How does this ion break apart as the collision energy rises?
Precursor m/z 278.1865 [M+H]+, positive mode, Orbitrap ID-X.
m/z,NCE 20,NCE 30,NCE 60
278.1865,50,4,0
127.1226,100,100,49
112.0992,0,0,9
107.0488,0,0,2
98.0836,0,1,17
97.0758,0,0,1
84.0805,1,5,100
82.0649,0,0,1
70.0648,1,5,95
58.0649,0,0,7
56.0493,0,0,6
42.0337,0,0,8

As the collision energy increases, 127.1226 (C7H15N2+) gives way to 84.0805 (C5H10N+) as the dominant ion.
fragments: 127.1226 C7H15N2+, 98.0836 C5H10N2+, 84.0805 C5H10N+, 70.0648 C4H8N+
formula: C15H23N3O2
smiles: CC(C(=O)NCc1cccc(O)c1)N1CCN(C)CC1
